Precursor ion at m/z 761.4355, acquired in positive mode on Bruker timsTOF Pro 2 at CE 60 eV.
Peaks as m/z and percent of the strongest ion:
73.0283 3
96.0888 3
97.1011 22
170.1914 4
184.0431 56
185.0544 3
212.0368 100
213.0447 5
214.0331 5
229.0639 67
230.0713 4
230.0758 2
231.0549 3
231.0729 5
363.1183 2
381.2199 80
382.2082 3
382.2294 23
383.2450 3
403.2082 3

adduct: [2M+H]+
neutral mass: 380.2134
formula: C20H32N2O3S
fragments: 381.2199 C20H33N2O3S+, 229.0639 C9H13N2O3S+, 212.0368 C9H10NO3S+, 184.0431 C8H10NO2S+, 170.1914 C11H24N+, 97.1011 C7H13+
smiles: CCC(C)(C)C1CCC(NC(=O)CN2C(=O)CC3(CCSC3)C2=O)CC1
